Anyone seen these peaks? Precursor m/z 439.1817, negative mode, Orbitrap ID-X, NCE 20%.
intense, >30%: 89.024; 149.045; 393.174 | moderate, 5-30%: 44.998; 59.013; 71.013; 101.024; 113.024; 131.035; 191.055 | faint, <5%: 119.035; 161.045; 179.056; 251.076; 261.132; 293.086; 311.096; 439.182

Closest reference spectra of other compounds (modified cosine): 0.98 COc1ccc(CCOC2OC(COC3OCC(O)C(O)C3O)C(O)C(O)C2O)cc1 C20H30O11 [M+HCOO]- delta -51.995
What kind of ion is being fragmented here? [M+HCOO]-
Suggest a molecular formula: C17H30O10
Give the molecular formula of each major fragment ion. 393.174 C17H29O10-; 149.045 C5H9O5-; 89.024 C3H5O3-
Name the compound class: Fatty acyl glycosides
Enter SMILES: CCC=CCCOC1OC(COC2OCC(O)C(O)C2O)C(O)C(O)C1O
Compound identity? (Z)-3-Hexenylvicianoside
